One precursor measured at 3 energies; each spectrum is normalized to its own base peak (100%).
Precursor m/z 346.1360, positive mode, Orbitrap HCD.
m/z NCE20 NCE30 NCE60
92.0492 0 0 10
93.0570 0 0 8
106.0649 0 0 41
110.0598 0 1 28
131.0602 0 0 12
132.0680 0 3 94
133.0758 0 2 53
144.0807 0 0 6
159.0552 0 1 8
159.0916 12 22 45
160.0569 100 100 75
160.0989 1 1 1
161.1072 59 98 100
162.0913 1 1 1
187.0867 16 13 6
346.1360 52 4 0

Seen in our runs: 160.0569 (C7H8F2NO+) tops the low-energy scan, 161.1072 (C10H13N2+) tops the high-energy scan.
Question: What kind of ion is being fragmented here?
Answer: [M+H]+
Question: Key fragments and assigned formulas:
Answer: 187.0867 C11H11N2O+, 161.1072 C10H13N2+, 160.0569 C7H8F2NO+, 159.0916 C10H11N2+, 133.0758 C8H9N2+, 132.0680 C8H8N2+, 131.0602 C8H7N2+, 110.0598 C6H8NO+
Question: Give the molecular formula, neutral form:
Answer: C18H17F2N3O2
Question: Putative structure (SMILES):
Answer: c12ccccc1n(CC)cc2NC(=O)Nc1ccc(OC(F)F)cc1
